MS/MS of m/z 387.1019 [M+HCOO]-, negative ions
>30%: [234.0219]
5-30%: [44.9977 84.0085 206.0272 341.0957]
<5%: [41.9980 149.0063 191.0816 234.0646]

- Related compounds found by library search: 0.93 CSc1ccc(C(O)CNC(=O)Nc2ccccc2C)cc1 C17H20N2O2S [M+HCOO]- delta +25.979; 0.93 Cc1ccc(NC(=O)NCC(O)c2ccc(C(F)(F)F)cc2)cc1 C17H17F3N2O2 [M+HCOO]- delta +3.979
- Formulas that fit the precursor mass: C18H18N2O3S (-0.3 ppm), C13H25Cl2N2O2P (+1.8 ppm), C15H16F2N2O5 (+2.8 ppm), C13H18F4N2O2S (+3.5 ppm); 43 CHNOPSFCl formulas within 5 ppm
- Write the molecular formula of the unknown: C18H18N2O3S
- Are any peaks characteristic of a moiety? 41.9980 = cyanate
- Translate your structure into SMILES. c1ccc(NC(=O)NCC(O)c2ccc(-c3ccco3)s2)c(C)c1
- Instrument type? Orbitrap ID-X
- CE: NCE 20%
